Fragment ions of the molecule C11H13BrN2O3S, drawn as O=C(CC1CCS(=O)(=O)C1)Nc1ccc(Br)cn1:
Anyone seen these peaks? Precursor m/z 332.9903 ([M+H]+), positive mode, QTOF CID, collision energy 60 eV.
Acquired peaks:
#;mz;Int.
1;155.945;100
2;172.971;89
3;94.053;57
4;133.032;22
5;210.987;17
6;76.020;10
7;173.957;9
8;131.062;9
9;198.950;8
10;97.012;8
11;238.982;6
Ion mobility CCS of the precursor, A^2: 164.0
